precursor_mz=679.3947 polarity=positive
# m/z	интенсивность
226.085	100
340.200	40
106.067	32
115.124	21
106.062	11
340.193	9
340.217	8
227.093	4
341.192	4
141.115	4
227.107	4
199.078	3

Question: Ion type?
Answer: [2M+H]+
Question: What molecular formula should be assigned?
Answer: C20H25N3O2
Question: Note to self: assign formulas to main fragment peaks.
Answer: 115.124 C6H15N2+, 106.067 C7H8N+
Question: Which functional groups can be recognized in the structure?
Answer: amide; phenol; tertiary amine; benzene ring; piperazine
Question: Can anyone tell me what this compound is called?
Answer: N-{4-[(4-ethylpiperazin-1-yl)methyl]phenyl}-2-hydroxybenzamide
Question: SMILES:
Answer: CCN1CCN(Cc2ccc(NC(=O)c3ccccc3O)cc2)CC1
Question: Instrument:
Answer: Bruker timsTOF Pro 2
Question: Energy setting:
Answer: 40 eV
Question: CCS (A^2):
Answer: 264.9
